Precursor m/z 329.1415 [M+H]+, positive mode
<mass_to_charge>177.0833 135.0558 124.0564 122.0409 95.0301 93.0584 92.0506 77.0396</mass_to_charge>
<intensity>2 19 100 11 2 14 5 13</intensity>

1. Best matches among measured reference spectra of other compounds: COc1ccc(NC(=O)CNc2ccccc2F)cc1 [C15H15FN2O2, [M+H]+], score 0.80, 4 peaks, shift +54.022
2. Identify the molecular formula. C17H17FN4O2
3. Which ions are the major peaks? 135.0558 C7H7N2O+, 124.0564 C7H7FN+, 122.0409 C7H5FN+
4. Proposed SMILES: O=C(NCc1cccnc1)NC1CCN(c2ccccc2F)C1=O
5. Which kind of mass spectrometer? Bruker timsTOF Pro 2
6. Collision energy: 60 eV
7. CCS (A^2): 171.8
